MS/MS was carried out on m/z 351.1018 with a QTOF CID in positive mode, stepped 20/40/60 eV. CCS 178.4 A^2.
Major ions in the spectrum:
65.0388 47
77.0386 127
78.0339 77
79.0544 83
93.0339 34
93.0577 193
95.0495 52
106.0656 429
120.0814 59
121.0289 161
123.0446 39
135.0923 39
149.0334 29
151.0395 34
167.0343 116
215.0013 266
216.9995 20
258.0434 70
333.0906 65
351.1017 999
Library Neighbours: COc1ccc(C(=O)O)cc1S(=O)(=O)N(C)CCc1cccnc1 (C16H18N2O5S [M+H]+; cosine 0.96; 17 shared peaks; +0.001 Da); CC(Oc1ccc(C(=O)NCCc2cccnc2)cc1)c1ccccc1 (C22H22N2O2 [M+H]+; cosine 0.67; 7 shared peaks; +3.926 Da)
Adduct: [M+H]+
Candidate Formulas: C11H21F3N2O3S2 (-0.1 ppm), C16H18N2O5S (+2.5 ppm), C16H15FN2O6 (+8.9 ppm), C12H20ClN4O4P (+9.9 ppm); 114 CHNOPSFCl formulas within 10 ppm
Formula: C16H18N2O5S
Fragments: 258.0434 C10H12NO5S+; 215.0013 C8H7O5S+; 121.0289 C7H5O2+; 106.0656 C7H8N+; 93.0577 C6H7N+; 79.0544 C6H7+; 78.0339 C5H4N+; 77.0386 C6H5+
Diagnostic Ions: 77.0386 = phenyl
Smiles: COc1ccc(C(=O)O)cc1S(=O)(=O)N(C)CCc1ccccn1
